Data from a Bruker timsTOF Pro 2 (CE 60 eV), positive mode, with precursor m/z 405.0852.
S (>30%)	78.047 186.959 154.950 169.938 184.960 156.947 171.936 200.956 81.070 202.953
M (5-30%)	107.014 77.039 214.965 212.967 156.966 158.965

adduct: [M+H]+
precursor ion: C16H26BrN2O3S+
fragments: 169.938 C6H3BrO+, 154.950 C6H4Br+, 78.047 C6H6+
formula: C16H25BrN2O3S
smiles: COc1cc(S(=O)(=O)NC2CC(C)(C)NC(C)(C)C2)ccc1Br
